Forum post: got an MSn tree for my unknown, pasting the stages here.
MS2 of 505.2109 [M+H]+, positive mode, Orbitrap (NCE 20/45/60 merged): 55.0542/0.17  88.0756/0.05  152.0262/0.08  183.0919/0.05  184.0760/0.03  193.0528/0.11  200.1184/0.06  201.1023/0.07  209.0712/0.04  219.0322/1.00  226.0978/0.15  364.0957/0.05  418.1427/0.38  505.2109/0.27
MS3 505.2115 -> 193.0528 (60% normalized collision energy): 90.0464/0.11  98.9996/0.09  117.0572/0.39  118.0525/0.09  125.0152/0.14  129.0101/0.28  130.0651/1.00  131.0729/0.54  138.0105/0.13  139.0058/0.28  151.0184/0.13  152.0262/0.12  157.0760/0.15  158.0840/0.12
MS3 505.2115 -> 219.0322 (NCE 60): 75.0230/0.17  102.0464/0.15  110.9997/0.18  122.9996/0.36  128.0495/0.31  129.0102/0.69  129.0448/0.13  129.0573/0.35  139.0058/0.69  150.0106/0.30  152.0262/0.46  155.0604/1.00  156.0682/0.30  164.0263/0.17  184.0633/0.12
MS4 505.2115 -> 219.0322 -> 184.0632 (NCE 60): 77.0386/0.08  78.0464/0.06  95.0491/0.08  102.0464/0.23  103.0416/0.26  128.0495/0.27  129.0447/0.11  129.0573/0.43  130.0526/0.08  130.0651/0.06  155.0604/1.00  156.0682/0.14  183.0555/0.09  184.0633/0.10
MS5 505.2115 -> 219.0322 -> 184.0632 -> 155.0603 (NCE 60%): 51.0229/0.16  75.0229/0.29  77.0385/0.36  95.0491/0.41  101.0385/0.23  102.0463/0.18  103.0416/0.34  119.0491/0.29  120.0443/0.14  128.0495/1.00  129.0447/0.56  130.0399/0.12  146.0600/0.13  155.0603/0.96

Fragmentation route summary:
C27H30ClN6O2+ -(C17H20N4O2)-> C10H10ClN2+
C27H30ClN6O2+ -(C16H22N4O)-> C11H8ClN2O+ -(Cl)-> C11H8N2O+ -(CHO)-> C10H7N2+
1. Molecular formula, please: C27H29ClN6O2
2. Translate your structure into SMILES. Cc1c(C(=O)Nc2ccc(N3CCC(N4CCOCC4)CC3)c(C#N)c2)cnn1-c1ccc(Cl)cc1
